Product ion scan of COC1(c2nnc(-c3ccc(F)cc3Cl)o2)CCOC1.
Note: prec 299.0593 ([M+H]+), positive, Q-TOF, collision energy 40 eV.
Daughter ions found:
69.0335:14[C4H5O+] 71.0490:51[C4H7O+] 73.0285:9[C3H5O2+] 101.0599:69[C5H9O2+] 116.9901:10 154.9939:32 156.9866:30 168.9969:100[C7H3ClFN2+] 196.9917:34[C8H3ClFN2O+] 199.0076:11[C8H5ClFN2O+]
CCS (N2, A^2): 161.9
